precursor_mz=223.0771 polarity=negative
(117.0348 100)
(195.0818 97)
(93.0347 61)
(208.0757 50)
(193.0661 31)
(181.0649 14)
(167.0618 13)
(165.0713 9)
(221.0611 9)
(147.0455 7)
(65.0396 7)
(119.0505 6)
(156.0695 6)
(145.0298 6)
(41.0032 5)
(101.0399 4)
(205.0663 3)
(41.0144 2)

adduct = [M-H]-
formula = C15H12O2
rdbe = 10
class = Linear 1,3-diarylpropanoids
np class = Shikimates and Phenylpropanoids; Flavonoids
groups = ketone, phenol, benzene ring
name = 2'-Hydroxychalcone
smiles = O=C(C=Cc1ccccc1)c1ccccc1O
reported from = Cryptocarya concinna
instrument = Orbitrap ID-X
collision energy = NCE 60
